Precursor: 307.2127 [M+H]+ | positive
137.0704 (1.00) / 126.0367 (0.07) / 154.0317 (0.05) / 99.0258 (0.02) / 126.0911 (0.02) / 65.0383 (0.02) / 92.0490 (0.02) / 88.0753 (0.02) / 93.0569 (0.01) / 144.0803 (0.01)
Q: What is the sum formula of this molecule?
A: C16H26N4O2
Q: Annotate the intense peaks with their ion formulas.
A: 137.0704 C7H9N2O+
Q: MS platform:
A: Orbitrap ID-X
Q: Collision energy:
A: NCE 60%
